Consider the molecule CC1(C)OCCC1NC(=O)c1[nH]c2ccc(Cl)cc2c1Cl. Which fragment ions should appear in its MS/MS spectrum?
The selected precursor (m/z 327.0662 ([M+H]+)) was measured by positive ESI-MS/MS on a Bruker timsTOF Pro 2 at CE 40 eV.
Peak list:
m/e | Abund | ion
228.9930 | 4 | C9H7Cl2N2O+
211.9669 | 65 | C9H4Cl2NO+
183.9720 | 20 | C8H4Cl2N+
116.1073 | 100 | C6H14NO+
99.0809 | 22 | C6H11O+
98.0967 | 40 | C6H12N+
86.0964 | 10 | C5H12N+
81.0699 | 16 | C6H9+
79.0537 | 5 | C6H7+
CCS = 173.6
